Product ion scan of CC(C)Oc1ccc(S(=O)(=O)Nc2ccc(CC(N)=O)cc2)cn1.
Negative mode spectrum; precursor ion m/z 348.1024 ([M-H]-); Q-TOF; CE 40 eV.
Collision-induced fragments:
strong (>30%): 157.992 262.041 306.056
medium (5-30%): 94.029 149.072 156.984 197.071 198.079 241.086 348.101
weak (<5%): 92.013 93.020 108.008 109.016 148.064 155.976 200.039 242.093
